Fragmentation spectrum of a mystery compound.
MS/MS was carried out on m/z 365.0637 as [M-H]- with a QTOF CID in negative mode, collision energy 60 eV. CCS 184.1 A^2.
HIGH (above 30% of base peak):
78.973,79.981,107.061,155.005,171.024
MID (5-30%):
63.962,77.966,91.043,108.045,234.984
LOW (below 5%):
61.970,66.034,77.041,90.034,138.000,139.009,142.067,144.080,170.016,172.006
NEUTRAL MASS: 366.0708
FRAGMENTS: 234.984 C6H7N2O4S2-; 155.005 C6H5NO2S-; 79.981 H2NO2S-; 78.973 HNO2S-; 63.962 O2S-
FORMULA: C16H18N2O4S2
GROUPS: sulfonamide; benzene ring
SMILES: Cc1ccc2c(c1)CCC2NS(=O)(=O)c1cccc(S(N)(=O)=O)c1
NAME: N1-(5-methyl-2,3-dihydro-1H-inden-1-yl)benzene-1,3-disulfonamide
